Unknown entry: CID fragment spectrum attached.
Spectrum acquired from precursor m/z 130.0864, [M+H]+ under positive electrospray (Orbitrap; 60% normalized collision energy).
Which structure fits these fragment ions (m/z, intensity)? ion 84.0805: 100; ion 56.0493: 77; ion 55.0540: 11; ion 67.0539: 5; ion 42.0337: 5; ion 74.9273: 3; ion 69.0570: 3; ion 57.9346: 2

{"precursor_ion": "C6H12NO2+", "fragments": "84.0805 C5H10N+; 67.0539 C5H7+; 56.0493 C3H6N+; 55.0540 C4H7+; 42.0337 C2H4N+", "diagnostic_ions": "84.0805 = tetrahydropyridinium (piperidine type)", "formula": "C6H11NO2", "class": "Amino acids, peptides, and analogues", "name": "pipecolate", "smiles": "O=C(O)C1CCCCN1"}
